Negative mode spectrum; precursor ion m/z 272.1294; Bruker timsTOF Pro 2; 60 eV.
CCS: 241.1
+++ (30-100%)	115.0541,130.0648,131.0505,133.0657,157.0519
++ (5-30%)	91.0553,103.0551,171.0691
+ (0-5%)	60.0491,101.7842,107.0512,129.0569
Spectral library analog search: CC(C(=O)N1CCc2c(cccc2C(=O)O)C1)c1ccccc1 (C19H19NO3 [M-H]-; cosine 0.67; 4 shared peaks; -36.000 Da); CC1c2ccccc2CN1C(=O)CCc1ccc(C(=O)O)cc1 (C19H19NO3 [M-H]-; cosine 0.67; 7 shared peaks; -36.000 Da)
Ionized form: [M-H]-
Which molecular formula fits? C16H19NO3
Predicted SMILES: CCC1(C(=O)N2CCc3c(cccc3C(=O)O)C2)CC1
